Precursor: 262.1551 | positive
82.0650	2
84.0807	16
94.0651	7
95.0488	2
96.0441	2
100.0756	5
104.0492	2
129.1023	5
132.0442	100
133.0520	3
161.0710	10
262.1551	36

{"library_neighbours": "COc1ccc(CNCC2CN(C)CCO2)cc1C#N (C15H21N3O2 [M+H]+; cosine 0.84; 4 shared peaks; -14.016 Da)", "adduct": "[M+H]+", "formula": "C14H19N3O2", "fragments": "161.0710 C9H9N2O+; 132.0442 C8H6NO+; 129.1023 C6H13N2O+; 94.0651 C6H8N+; 84.0807 C5H10N+", "rdbe": "7", "smiles": "CN1CCC(O)(CNCc2cc3cnccc3o2)C1", "instrument": "Orbitrap ID-X", "collision_energy": "stepped or merged NCE 20/30/60"}
